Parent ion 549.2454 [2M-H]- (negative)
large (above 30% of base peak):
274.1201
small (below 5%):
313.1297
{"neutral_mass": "275.1270", "formula": "C14H17N3O3", "instrument": "Bruker timsTOF Pro 2", "collision_energy": "20 eV", "ccs": "237.2"}
